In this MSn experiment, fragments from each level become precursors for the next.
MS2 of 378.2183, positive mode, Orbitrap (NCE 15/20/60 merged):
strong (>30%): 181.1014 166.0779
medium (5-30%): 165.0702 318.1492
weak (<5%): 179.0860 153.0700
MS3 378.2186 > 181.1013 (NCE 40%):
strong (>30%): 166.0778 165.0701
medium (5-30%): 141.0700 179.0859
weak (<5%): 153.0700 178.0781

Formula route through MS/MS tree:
C23H28N3O2+ -(C9H15N3O2)-> C14H13+
{"adduct": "[M+H]+", "formula": "C23H27N3O2", "smiles": "COc1nc(OCc2cccc(-c3ccccc3)c2C)ccc1CNCCN"}
